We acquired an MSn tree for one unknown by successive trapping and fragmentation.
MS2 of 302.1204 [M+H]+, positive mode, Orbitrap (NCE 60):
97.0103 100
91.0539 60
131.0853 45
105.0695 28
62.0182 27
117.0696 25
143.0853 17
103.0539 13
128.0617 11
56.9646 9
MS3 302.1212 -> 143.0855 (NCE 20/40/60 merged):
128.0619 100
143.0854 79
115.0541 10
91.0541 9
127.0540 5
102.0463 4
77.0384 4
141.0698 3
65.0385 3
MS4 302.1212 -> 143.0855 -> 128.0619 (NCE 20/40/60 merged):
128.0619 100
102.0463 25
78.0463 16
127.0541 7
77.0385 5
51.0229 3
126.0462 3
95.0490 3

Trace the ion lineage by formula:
C17H20NO2S+ -(C6H9NO2S)-> C11H11+ -(CH3)-> C10H8+
{"formula": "C17H19NO2S", "smiles": "O=C(NCc1ccsc1)C1(c2ccccc2)CCOCC1"}
